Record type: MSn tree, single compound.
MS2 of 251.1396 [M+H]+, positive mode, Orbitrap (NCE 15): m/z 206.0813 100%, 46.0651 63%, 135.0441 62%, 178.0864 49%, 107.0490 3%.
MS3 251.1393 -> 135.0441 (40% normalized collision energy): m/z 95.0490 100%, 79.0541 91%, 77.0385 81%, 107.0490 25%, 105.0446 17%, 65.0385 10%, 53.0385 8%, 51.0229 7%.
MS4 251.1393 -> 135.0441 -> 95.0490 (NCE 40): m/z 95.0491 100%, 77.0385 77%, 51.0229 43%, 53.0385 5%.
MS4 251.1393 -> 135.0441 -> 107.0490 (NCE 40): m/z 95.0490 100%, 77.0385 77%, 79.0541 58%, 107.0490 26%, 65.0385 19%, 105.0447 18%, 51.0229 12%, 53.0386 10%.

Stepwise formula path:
C13H19N2O3+ -(C5H12N2O)-> C8H7O2+ -(C2O)-> C6H7O+
C13H19N2O3+ -(C5H12N2O)-> C8H7O2+ -(CO)-> C7H7O+
{"formula": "C13H18N2O3", "smiles": "CC(NC(=O)c1ccoc1C1CC1)C(=O)N(C)C"}
